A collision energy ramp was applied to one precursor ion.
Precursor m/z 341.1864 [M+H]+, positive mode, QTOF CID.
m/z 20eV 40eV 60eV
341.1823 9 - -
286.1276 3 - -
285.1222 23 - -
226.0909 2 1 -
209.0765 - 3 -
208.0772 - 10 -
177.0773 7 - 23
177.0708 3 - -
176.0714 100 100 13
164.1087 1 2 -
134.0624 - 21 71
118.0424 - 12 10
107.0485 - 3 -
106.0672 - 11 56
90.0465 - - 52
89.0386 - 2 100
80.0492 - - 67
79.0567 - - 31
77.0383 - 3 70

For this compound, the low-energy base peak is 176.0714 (C10H10NO2+) and the high-energy base peak is 89.0386 (C7H5+).
{"fragments": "285.1222 C16H17N2O3+; 176.0714 C10H10NO2+; 134.0624 C8H8NO+; 118.0424 C8H6O+; 106.0672 C7H8N+; 90.0465 C7H6+; 89.0386 C7H5+; 80.0492 C5H6N+", "formula": "C20H24N2O3", "smiles": "CC(=O)NCc1ccc(C(=O)Nc2cc(C(C)(C)C)ccc2O)cc1", "name": "N-(5-tert-butyl-2-hydroxyphenyl)-4-(acetamidomethyl)benzamide"}
